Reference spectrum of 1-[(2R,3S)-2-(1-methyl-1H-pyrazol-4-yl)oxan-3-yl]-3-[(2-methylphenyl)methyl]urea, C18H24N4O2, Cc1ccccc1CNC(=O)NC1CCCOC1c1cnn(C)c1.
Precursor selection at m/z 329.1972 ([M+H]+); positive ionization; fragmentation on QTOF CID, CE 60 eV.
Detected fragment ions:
77.0389 10
79.0549 9
80.0504 4
82.0657 6
83.0498 4
83.0613 5
94.0658 4
95.0607 100
103.0545 5
105.0705 36
107.0608 7
109.0764 24
119.0603 3
121.0771 4
123.0557 4
123.0795 7
132.0680 4
136.0873 5
137.0719 18
165.1026 9
